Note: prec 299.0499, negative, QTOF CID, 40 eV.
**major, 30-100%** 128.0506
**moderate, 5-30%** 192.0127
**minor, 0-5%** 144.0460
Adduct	[M-H]-
Formula	C15H12N2O3S
Rdbe	11
Name	N-(2-hydroxyphenyl)quinoline-5-sulfonamide
Smiles	O=S(=O)(Nc1ccccc1O)c1cccc2ncccc12
